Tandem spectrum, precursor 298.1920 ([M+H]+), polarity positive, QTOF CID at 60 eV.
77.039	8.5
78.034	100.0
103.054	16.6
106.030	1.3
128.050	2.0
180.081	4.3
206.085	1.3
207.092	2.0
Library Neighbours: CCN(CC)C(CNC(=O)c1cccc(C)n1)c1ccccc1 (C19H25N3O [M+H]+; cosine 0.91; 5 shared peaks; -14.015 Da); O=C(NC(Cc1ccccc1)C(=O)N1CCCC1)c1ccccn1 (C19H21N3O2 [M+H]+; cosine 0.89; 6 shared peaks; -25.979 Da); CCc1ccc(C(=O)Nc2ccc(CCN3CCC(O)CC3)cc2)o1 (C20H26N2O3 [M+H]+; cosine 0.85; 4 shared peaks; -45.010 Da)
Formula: C18H23N3O
Precursor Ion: C18H24N3O+
Rdbe: 9
Smiles: CCN(CC)C(CNC(=O)c1ccccn1)c1ccccc1
